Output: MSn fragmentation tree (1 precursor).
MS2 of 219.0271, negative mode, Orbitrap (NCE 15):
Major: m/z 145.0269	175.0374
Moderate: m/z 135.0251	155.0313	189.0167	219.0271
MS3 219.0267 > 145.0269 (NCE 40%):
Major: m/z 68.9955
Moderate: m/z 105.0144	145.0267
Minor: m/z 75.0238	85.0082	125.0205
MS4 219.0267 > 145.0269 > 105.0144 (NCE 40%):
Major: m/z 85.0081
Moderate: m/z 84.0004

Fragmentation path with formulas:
C9H6F3O3- -(C2H2O3)-> C7H4F3- -(F2H2)-> C7H2F-
Which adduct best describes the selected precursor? [M-H]-. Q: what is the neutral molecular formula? C9H7F3O3. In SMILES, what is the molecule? COc1cc(C(F)(F)F)ccc1C(=O)O.
